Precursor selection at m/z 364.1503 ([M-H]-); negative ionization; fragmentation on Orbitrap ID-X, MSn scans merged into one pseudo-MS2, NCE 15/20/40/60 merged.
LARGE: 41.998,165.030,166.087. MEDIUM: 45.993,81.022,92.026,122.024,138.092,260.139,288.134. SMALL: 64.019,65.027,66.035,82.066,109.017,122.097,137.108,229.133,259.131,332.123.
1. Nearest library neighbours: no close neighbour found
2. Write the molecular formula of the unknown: C17H23N3O6
3. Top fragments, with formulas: 166.087 C9H12NO2-, 165.030 C7H5N2O3-, 122.024 C6H4NO2-, 45.993 NO2-, 41.998 CNO-
4. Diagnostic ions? 41.998 = cyanate
5. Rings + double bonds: 8
6. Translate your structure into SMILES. COC(=O)C(CC(C)C)NC(=O)CCNC(=O)c1ccc([N+](=O)[O-])cc1
